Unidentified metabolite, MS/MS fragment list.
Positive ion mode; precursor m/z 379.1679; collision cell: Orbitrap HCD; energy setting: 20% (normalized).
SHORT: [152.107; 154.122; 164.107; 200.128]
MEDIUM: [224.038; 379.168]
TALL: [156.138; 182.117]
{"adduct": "[M+H]+", "neutral_mass": "378.1613", "precursor_ion": "C19H27N2O4S+", "fragments": "224.038 C10H10NO3S+, 182.117 C10H16NO2+, 156.138 C9H18NO+", "formula": "C19H26N2O4S", "rdbe": "8", "groups": "urea; thioether; benzene ring; pyrrolidine", "smiles": "CSc1cc2c(cc1NC(=O)N1CCC(C3CCOCC3)C1)OCCO2"}
